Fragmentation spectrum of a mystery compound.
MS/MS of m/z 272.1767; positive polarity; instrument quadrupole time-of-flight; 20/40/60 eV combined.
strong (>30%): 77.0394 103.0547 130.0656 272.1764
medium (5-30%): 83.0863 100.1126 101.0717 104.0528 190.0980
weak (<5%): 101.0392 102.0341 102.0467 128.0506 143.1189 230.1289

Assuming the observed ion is [M+H]+, M is 272.1767 - 1.0073 = 271.1694 Da.
Within 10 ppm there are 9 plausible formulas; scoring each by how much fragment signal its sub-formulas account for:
C13H22FN3O2 -0.7 ppm, 22%
C14H26NO2P -2.6 ppm, 18%
C16H21N3O +3.5 ppm, 95%
C13H25N3OS -8.9 ppm, 26%
C9H18FN9 +9.2 ppm, 53%
C16H21N3O explains m/z 101.0717 as C4H9N2O+, a fragment for which C9H18FN9 has no subformula.
Result: C16H21N3O explains the most MS/MS signal at +3.5 ppm, RDBE 8.
Diagnostic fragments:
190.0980 C10H12N3O+, loss of C6H10
143.1189 C7H15N2O+, loss of C9H7N
130.0656 C9H8N+, loss of C7H14N2O
128.0506 C9H6N+, loss of C7H16N2O
103.0547 C8H7+, loss of C8H15N3O
101.0717 C4H9N2O+, loss of C12H13N
100.1126 C6H14N+, loss of C10H8N2O
83.0863 C6H11+, loss of C10H11N3O
77.0394 C6H5+, loss of C10H17N3O; phenyl
Candidate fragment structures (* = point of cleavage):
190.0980 *NC(=O)NC(C)c1cccc(C#N)c1
143.1189 *NC(=O)NC(CC)CC=C
130.0656 *C(C)c1cccc(C#N)c1
128.0506 *C(C)c1cccc(C#N)c1
ID: C=CCC(CC)NC(=O)NC(C)c1cccc(C#N)c1  FORMULA: C16H21N3O
